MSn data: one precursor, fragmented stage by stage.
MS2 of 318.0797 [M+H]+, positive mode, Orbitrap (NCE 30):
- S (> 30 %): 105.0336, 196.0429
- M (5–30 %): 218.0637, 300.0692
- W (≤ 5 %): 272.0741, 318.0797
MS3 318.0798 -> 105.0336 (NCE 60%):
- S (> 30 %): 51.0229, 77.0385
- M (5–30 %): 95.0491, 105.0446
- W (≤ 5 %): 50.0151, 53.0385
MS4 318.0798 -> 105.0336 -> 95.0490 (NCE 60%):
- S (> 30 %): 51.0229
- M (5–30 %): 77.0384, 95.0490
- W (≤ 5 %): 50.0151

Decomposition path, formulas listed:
C16H16NO4S+ -(C9H11NO3S)-> C7H5O+
Best-fit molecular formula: C16H15NO4S. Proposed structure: O=C(C1=C2SCCN2C(=O)C(CC(=O)O)C1)c1ccccc1.
